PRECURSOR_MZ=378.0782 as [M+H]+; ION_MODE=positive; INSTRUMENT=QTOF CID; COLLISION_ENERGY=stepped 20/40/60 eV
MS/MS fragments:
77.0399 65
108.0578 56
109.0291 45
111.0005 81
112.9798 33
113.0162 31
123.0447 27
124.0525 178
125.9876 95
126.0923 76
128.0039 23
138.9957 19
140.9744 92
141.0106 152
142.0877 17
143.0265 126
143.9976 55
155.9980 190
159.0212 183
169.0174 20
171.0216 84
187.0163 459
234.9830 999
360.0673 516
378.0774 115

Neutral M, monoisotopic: 377.0700
Parent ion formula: C15H21ClNO6S+
Which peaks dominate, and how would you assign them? 360.0673 C15H19ClNO5S+; 234.9830 C8H8ClO4S+; 159.0212 C7H8ClO2+
Fragment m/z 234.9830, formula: C8H8ClO4S+
So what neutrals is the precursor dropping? H2O (water) to 360.0673
Diagnostic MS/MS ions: 77.0399 = phenyl
Which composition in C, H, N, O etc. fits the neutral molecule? C15H20ClNO6S
Calculate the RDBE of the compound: 6
Substructure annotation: carboxylic acid, methoxy, sulfonamide, benzene ring, piperidine, aryl chloride
What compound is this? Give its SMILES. c1(S(=O)(=O)N2CCCC(CC(=O)O)C2)cc(Cl)c(OC)cc1OC
